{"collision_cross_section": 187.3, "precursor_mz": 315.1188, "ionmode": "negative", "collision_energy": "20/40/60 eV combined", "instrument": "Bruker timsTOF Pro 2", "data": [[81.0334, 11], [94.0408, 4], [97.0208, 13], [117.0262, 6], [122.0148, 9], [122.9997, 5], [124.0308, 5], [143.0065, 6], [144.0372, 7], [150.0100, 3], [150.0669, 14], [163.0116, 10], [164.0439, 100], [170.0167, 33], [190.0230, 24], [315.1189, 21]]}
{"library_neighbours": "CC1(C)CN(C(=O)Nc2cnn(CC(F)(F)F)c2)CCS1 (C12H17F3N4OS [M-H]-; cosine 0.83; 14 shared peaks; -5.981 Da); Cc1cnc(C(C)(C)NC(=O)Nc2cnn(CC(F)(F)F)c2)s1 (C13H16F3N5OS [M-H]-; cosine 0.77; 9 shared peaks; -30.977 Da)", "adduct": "[M-H]-", "formula": "C12H15F3N6O", "fragments": "190.0230 C6H3F3N3O-; 170.0167 C6H2F2N3O-; 164.0439 C5H5F3N3-; 150.0669 C7H8N3O-; 144.0372 C5H4F2N3-; 124.0308 C5H3FN3-; 122.0148 C5HFN3-; 94.0408 C4H4N3-", "smiles": "C(n1cc(NC(=O)Nc2c(C)nn(C)c2C)cn1)C(F)(F)F"}
